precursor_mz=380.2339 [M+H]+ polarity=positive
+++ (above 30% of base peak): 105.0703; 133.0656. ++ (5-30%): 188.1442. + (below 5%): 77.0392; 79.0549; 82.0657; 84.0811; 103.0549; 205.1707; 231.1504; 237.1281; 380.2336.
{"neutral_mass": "379.2260", "candidate_formulas": "C23H29N3O2 (+1.7 ppm), C22H34ClNO2 (-3.1 ppm), C16H34N3O5P (+8.0 ppm), C13H33N9S2 (-9.0 ppm); 35 CHNOPSFCl formulas within 10 ppm", "formula": "C23H29N3O2", "fragments": "188.1442 C13H18N+, 133.0656 C9H9O+, 105.0703 C8H9+", "rdbe": "11", "groups": "tertiary amine; urea; benzene ring; piperidine", "name": "1-(3,4-dihydro-2H-1-benzopyran-4-yl)-3-{1-[(2-methylphenyl)methyl]piperidin-4-yl}urea", "smiles": "c1cccc(C)c1CN1CCC(NC(=O)NC2CCOc3ccccc32)CC1", "instrument": "Bruker timsTOF Pro 2", "collision_energy": "40 eV", "ccs": "194.5"}
